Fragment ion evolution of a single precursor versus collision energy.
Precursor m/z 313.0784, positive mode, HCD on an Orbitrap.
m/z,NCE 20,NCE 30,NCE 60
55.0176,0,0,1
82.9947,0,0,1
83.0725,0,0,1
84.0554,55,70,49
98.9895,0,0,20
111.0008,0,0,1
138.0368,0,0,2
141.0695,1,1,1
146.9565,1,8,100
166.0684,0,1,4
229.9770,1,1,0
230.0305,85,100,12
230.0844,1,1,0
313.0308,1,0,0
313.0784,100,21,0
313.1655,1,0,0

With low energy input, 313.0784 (C12H17N4O2S2+) is the prominent product ion; with high energy input, 146.9565 (C4H3O2S2+) is.
{"adduct": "[M+H]+", "formula": "C12H16N4O2S2", "smiles": "C1CCCN(S(=O)(=O)c2cccs2)C1c1nncn1C", "name": "2-(4-METHYL-4H-1,2,4-TRIAZOL-3-YL)-1-(THIOPHENE-2-SULFONYL)PIPERIDINE"}
